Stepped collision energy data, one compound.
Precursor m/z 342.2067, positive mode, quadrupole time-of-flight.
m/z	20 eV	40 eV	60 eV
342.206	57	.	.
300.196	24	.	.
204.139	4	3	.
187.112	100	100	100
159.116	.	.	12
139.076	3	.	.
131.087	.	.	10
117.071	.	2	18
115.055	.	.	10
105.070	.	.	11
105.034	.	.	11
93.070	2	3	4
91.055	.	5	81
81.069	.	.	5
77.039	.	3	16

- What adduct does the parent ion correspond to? [M+H-NH3]+
- Which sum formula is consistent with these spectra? C21H30N2O3
- Title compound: 3-[(4-cyclohexylphenyl)formamido]-3-(oxan-4-yl)propanamide
- SMILES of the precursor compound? C1(c2ccc(C(=O)NC(CC(N)=O)C3CCOCC3)cc2)CCCCC1
